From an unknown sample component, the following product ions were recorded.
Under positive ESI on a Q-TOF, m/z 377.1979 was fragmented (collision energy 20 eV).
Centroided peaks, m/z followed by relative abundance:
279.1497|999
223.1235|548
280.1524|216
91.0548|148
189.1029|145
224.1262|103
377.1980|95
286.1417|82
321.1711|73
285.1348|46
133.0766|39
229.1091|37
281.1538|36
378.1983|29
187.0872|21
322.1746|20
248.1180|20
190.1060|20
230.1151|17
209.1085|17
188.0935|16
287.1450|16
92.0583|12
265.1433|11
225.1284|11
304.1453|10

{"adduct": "[M+H]+", "formula": "C22H24N4O2", "groups": "lactam; aniline nitrogen; benzene ring", "smiles": "CCc1nc(CN2CC(C)C(=O)N(Cc3ccccc3)c3ccccc32)no1", "name": "1-benzyl-5-[(5-ethyl-1,2,4-oxadiazol-3-yl)methyl]-3-methyl-2,3,4,5-tetrahydro-1H-1,5-benzodiazepin-2-one"}
